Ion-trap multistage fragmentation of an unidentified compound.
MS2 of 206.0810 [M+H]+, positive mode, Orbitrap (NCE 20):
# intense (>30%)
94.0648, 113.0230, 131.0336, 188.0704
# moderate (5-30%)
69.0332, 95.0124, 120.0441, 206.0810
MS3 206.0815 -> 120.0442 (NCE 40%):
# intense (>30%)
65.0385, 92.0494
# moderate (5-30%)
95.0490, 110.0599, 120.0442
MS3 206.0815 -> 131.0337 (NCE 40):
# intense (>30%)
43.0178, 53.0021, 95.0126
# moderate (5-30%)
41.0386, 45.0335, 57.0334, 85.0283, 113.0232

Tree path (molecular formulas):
C11H12NO3+ -(C4H6O2)-> C7H6NO+
formula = C11H11NO3
smiles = C1CC1(C(=O)O)C(=O)Nc1ccccc1
